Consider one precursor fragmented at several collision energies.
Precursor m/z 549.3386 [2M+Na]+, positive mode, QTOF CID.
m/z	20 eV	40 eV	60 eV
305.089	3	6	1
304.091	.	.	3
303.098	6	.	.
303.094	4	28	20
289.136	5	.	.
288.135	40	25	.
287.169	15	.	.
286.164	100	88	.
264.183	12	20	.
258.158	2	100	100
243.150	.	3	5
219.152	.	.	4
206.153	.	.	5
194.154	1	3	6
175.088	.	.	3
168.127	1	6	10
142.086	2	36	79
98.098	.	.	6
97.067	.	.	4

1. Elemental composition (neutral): C13H21N5O
2. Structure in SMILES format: CC(C(=O)N1CCCCC1Cc1nn[nH]n1)C1CC1
